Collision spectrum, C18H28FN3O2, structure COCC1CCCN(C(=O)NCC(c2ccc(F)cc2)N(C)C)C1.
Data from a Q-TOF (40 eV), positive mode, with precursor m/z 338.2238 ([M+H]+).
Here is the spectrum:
"96.081","27"|"98.097","10"|"102.055","100"|"124.076","35"|"130.123","13"|"146.040","14"|"156.102","56"|"164.051","21"
Collision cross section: 182.1
